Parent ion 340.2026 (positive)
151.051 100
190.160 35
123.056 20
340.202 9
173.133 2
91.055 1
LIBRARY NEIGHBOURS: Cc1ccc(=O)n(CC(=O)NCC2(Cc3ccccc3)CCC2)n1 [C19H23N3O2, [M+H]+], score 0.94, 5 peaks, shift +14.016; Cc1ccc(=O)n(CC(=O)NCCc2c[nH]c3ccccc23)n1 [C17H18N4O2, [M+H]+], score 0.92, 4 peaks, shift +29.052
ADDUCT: [M+H]+
CANDIDATE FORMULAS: C12H27ClFN7O (+1.1 ppm), C20H25N3O2 (+1.9 ppm), C17H29ClF3N (+3.7 ppm), C15H26ClN7 (+4.4 ppm); 29 CHNOPSFCl formulas within 10 ppm
FORMULA: C20H25N3O2
RDBE: 10
SMILES: Cc1ccc(=O)n(CC(=O)NCC2(Cc3ccccc3)CCCC2)n1
INSTRUMENT: Bruker timsTOF Pro 2
COLLISION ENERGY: 20 eV
CCS: 179.0
